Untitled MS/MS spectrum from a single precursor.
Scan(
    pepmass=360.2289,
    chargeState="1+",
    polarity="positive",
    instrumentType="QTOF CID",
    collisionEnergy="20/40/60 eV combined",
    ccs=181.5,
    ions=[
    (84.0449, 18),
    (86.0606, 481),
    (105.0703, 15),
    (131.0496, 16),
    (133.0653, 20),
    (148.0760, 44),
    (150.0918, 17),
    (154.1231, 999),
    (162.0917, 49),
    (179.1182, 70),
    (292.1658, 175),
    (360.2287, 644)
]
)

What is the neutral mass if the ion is [M+H]+? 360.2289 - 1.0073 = 359.2216 Da.
28 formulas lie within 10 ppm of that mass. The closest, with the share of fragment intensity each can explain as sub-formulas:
C20H29N3O3 +2.0 ppm, 100%
C15H30ClN7O +4.4 ppm, 93%
C14H30N7O2P +4.9 ppm, 99%
Equal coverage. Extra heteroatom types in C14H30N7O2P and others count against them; C20H29N3O3 stands (+2.0 ppm, RDBE 8).
Can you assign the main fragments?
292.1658 C15H22N3O3+, loss of C5H8
179.1182 C10H15N2O+, loss of C10H15NO2
162.0917 C10H12NO+, loss of C10H18N2O2
154.1231 C9H16NO+, loss of C11H14N2O2
148.0760 C9H10NO+, loss of C11H20N2O2
86.0606 C4H8NO+, loss of C16H22N2O2
Everything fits C1CCC(N2CCOCC2C(=O)NCCc2cccc(C(=O)NC)c2)C1, a C20H29N3O3 molecule.
